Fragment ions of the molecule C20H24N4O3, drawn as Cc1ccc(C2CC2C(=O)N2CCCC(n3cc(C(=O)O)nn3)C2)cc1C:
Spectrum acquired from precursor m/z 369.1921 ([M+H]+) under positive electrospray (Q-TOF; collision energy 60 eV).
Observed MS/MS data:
weak [up to 5%]: m/z 91.0545,119.0856,140.0623,141.0707,143.0858,154.0776,173.0986
medium [5 to 30%]: m/z 105.0706,115.0548,117.0702,127.0547,128.0628,130.0779,145.1016,153.0698,155.0855
strong [over 30%]: m/z 84.0810,129.0701,157.0650,158.0728
